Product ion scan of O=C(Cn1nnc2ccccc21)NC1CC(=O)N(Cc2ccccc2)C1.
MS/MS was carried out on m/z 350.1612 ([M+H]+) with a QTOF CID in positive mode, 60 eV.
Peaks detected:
MAJOR, > 30 %: 91.0556 [C7H7+] | MODERATE, 5–30 %: 105.0706 [C8H9+] 156.0818 [C11H10N+] 144.0803 [C10H10N+] 171.0968 117.0714 [C9H9+] 147.0702 [C9H9NO+] 79.0560 [C6H7+] 146.0607 [C9H8NO+] 103.0556 [C8H7+] 77.0393 [C6H5+]
